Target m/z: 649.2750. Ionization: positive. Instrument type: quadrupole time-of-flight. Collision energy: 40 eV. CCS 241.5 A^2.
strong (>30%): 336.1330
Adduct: [2M+Na]+
Formula: C17H19N3O3
Rdbe: 10
